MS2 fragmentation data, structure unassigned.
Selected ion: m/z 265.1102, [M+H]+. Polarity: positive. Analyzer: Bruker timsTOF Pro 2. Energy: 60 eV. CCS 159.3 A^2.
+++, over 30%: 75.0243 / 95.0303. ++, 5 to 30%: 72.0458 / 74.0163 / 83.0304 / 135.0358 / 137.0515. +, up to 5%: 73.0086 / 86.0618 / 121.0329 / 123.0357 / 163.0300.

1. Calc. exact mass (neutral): 264.1023
2. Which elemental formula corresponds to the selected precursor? C12H14FN4O2+
3. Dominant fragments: 163.0300 C8H4FN2O+, 137.0515 C7H6FN2+, 135.0358 C7H4FN2+, 95.0303 C6H4F+, 72.0458 C3H6NO+
4. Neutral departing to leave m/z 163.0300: C4H10N2O
5. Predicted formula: C12H13FN4O2
6. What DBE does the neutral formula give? 8
7. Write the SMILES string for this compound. CN(C)C(=O)CNc1nc(-c2ccc(F)cc2)no1
